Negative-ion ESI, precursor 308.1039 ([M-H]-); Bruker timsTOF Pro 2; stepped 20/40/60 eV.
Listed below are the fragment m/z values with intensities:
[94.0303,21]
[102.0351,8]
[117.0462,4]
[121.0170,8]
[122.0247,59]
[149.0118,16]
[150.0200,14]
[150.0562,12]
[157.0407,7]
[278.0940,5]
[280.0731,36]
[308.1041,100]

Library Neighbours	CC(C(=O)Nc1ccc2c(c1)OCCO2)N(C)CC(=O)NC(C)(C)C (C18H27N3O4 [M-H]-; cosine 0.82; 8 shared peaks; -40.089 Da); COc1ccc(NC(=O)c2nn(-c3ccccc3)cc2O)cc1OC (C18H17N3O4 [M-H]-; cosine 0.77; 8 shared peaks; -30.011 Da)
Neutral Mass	309.1113
Formula	C17H15N3O3
Neutral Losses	C2H4 (ethylene) to 280.0731
Smiles	N#Cc1cccc(NCC(=O)Nc2ccc3c(c2)OCCO3)c1
